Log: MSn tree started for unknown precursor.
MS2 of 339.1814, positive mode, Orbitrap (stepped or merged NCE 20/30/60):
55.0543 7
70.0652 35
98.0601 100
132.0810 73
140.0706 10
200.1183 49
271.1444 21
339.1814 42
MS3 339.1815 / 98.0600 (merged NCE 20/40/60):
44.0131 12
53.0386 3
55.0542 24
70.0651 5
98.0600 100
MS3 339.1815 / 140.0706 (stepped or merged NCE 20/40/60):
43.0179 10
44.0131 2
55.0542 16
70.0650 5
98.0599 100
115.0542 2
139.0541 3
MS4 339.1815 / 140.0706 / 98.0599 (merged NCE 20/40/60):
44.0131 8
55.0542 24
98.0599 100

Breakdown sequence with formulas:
C19H23N4O2+, minus C14H15N3O gives C5H8NO+
C19H23N4O2+, minus C12H13N3 gives C7H10NO2+, minus C2H2O gives C5H8NO+
Adduct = [M+H]+
Formula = C19H22N4O2
Smiles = CC(=O)N1CCC(C(=O)N2CC(n3cccn3)Cc3ccccc32)C1
